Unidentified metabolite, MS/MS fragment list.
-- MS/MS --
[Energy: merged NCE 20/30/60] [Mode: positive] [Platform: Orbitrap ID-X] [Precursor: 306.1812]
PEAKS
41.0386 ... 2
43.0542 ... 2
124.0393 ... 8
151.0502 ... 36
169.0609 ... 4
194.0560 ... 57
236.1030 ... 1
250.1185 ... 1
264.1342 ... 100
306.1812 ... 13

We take [M+H]+, so the intact neutral weighs 306.1812 - 1.0073 = 305.1739 Da.
Within 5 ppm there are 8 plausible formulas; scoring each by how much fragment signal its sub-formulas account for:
C16H23N3O3 -0.1 ppm, 100%
C14H25F2N3S +0.6 ppm, 79%
C10H24N7O2P +3.3 ppm, 6%
C9H20FN9O2 +5.0 ppm, 6%
Since C16H23N3O3 explains more fragment intensity than any rival, it was chosen (-0.1 ppm, RDBE 7).
Annotated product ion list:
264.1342 C13H18N3O3+, loss of propene (C3H6)
194.0560 C8H8N3O3+, loss of C8H16
Here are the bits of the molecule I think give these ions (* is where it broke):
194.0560 *Oc1ccnc2c1c(=O)n(*)c(=O)n2C
Assigned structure CCCOc1ccnc2c1c(=O)n(CCC(C)C)c(=O)n2C; molecular formula C16H23N3O3.
